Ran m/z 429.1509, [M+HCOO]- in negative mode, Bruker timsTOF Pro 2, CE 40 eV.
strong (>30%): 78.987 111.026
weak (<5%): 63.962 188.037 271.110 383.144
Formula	C18H25FN2O4S
Precursor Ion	C19H26FN2O6S-
Fragments	111.026 C6H4FO-, 78.987 CH3O2S-
Groups	sulfone, urea, benzene ring, piperidine, aryl fluoride
Smiles	CS(=O)(=O)CC1(CNC(=O)N2CCC(Oc3ccc(F)cc3)CC2)CC1
